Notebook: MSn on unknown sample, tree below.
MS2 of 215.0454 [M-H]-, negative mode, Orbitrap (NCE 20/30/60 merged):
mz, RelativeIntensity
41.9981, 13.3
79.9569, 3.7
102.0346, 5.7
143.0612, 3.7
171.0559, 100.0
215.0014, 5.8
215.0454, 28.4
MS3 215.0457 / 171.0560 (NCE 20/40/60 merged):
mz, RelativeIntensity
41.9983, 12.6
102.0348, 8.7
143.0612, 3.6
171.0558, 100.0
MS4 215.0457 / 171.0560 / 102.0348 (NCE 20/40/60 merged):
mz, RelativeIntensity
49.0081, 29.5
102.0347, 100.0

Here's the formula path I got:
C11H7N2O3-, minus CO2 gives C10H7N2O-
- Write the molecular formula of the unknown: C11H8N2O3
- Enter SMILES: O=C(O)c1ccc(-c2ccccn2)[nH]c1=O
